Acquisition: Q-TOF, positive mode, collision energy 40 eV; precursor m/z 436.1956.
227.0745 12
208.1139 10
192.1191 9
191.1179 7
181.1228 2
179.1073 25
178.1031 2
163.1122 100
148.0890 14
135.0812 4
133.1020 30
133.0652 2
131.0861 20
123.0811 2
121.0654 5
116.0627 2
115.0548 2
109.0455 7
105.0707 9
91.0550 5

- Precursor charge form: [M+H]+
- So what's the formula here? C23H30FNO4S
- Assign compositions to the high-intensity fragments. 208.1139 C12H15FNO+, 192.1191 C12H15FN+, 163.1122 C11H15O+
- Which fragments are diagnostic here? 109.0455 = fluorobenzyl
- Propose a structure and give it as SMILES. c1c(C(C)C)c(OC)cc(C)c1S(=O)(=O)N1CCC(CO)(Cc2ccc(F)cc2)C1
